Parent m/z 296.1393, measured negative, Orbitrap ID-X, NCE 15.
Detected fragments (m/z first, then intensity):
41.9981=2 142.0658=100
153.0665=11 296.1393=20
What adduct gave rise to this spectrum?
[M-H]-
Possible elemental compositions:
C12H20ClN7 (-1.0 ppm), C17H19N3O2 (-3.9 ppm), C8H21FN7O2P (-4.2 ppm), C15H18F3N3 (+4.4 ppm), C9H21ClFN7O (-4.8 ppm); 12 CHNOPSFCl formulas within 5 ppm
Predicted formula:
C17H19N3O2
Formula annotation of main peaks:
153.0665 C7H9N2O2-, 142.0658 C10H8N-
Proposed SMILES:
O=C(NCC(=O)N1CCCC1)Nc1ccc2ccccc2c1
